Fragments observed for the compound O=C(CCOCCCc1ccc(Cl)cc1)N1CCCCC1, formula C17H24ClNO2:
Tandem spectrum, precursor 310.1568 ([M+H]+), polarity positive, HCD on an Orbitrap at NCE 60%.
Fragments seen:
large, over 30%:
86.096	69.069	112.075	140.107	125.015
medium, 5 to 30%:
91.054	84.080	112.112
